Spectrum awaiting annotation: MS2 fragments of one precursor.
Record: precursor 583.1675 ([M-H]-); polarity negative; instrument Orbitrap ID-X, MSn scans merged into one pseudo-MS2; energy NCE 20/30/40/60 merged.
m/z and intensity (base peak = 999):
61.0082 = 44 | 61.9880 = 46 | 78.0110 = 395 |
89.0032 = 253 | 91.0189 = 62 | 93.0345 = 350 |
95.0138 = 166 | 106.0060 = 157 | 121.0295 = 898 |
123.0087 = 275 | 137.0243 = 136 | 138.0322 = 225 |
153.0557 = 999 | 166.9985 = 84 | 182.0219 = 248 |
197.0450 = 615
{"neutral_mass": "584.1741", "precursor_ion": "C26H31O15-", "fragments": "197.0450 C9H9O5-; 182.0219 C8H6O5-; 153.0557 C8H9O3-; 123.0087 C6H3O3-; 121.0295 C7H5O2-; 93.0345 C6H5O-; 89.0032 C6HO-; 78.0110 C5H2O-", "formula": "C26H32O15", "rdbe": "11", "class": "Hydrolyzable tannins", "groups": "ester, phenol, alcohol, methoxy, glycoside, benzene ring", "smiles": "COc1cc(C(=O)OCC2(O)COC(OC3C(Oc4ccc(O)cc4)OC(CO)C(O)C3O)C2O)cc(OC)c1O", "name": "Seguinoside F"}
